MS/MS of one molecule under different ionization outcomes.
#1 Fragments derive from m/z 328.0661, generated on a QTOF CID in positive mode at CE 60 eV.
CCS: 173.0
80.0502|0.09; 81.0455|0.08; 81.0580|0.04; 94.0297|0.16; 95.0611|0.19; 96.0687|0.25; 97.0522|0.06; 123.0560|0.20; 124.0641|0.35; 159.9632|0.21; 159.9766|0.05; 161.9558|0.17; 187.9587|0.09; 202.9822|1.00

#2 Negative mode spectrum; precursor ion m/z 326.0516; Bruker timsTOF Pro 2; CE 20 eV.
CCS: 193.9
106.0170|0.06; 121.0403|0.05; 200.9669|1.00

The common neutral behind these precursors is 327.0588 from 328.0661 as [M+H]+, 327.0589 from 326.0516 as [M-H]-.
formula: C13H18BrN3O2
fragments: from the [M+H]+ precursor, 202.9822 C6H8BrN2O+, 159.9632 C4H5BrN2+, 124.0641 C6H8N2O+, 123.0560 C6H7N2O+, 96.0687 C5H8N2+
smiles: N(C(=O)Nc1cc(=O)n(C)cc1Br)C(C)C1CCC1
